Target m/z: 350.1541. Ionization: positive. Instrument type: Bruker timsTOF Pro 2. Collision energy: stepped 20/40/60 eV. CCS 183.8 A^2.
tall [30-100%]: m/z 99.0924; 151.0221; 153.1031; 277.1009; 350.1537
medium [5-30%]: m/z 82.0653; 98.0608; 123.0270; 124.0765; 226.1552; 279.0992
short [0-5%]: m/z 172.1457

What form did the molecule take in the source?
[M+H]+
What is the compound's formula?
C17H23N3O3S
In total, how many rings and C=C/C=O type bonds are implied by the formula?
8
Detected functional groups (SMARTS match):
amide; tertiary amine; thioether; benzene ring; piperazine
In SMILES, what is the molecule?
CN(C)C(=O)CN1CCN(C(=O)C2CSc3ccccc3O2)CC1
